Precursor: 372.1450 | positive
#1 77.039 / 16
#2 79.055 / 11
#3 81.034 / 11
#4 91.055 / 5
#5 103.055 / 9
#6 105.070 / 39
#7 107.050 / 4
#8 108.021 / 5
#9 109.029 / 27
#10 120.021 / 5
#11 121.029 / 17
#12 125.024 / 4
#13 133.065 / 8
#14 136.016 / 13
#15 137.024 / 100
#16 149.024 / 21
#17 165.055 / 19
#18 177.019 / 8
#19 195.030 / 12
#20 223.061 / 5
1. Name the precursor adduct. [M+H]+
2. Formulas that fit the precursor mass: C20H21NO6 (+2.3 ppm), C10H22FN7O5S (-2.7 ppm), C14H23F2NO8 (-3.9 ppm), C12H26ClN5O4S (-4.5 ppm); 81 CHNOPSFCl formulas within 10 ppm
3. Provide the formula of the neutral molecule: C20H21NO6
4. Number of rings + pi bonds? 11
5. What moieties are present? carboxylic acid; amide; benzene ring
6. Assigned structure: CCOc1cc(C(=O)NC2COc3ccccc3C2)ccc1OCC(=O)O
7. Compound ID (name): 2-{4-[(3,4-dihydro-2H-1-benzopyran-3-yl)carbamoyl]-2-ethoxyphenoxy}acetic acid
8. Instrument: Bruker timsTOF Pro 2
9. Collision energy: 60 eV
10. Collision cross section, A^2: 192.9
